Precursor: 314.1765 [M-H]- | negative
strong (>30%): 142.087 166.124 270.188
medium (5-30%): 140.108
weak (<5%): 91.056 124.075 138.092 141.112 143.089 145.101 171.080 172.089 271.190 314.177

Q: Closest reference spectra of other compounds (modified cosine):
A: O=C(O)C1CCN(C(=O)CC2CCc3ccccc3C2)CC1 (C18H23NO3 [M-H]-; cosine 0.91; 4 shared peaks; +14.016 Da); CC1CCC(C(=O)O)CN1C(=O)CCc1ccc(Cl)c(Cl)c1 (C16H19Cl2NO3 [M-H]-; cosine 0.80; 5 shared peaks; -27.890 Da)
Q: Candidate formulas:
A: C19H25NO3 (+1.1 ppm), C17H27F2NS (+1.7 ppm), C15H21N7O (+9.6 ppm), C16H29NO3S (-9.6 ppm); 18 CHNOPSFCl formulas within 10 ppm
Q: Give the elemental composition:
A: C19H25NO3
Q: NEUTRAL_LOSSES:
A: CO2 (carbon dioxide) to 270.188
Q: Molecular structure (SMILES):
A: CC1CN(C(=O)CC2CCc3ccccc3C2)CCC1C(=O)O
Q: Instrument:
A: Bruker timsTOF Pro 2
Q: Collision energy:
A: 40 eV
Q: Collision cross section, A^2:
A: 189.2
